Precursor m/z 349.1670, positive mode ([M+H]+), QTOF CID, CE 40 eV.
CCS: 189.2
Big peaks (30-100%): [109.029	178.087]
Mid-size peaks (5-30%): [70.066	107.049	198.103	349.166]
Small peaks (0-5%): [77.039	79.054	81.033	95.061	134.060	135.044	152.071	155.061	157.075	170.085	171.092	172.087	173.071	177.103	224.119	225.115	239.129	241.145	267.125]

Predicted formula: C20H20N4O2. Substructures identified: amide, benzene ring, piperazine, furan, pyrimidine. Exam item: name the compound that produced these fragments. 4-[4-(3-methylfuran-2-carbonyl)piperazin-1-yl]-2-phenylpyrimidine. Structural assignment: C1CN(c2ccnc(-c3ccccc3)n2)CCN1C(=O)c1occc1C.
